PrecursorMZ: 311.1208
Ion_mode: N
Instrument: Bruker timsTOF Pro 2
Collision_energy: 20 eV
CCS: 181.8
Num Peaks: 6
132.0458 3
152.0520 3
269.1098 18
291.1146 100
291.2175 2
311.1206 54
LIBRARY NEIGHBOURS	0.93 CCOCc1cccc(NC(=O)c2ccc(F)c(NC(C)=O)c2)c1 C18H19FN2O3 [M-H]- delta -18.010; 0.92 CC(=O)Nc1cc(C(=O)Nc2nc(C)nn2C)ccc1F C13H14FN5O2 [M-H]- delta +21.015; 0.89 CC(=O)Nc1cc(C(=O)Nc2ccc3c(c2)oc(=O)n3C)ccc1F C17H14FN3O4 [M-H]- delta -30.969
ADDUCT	[M-H]-
CANDIDATE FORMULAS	C18H17FN2O2 (+2.1 ppm), C17H22ClFO2 (-3.7 ppm), C13H18ClFN6 (+4.9 ppm); 39 CHNOPSFCl formulas within 10 ppm
FORMULA	C18H17FN2O2
FRAGMENTS	291.1146 C18H15N2O2-; 269.1098 C16H14FN2O-; 132.0458 C8H6NO-
SMILES	C1CCc2cc(NC(=O)c3ccc(F)c(NC(C)=O)c3)ccc21
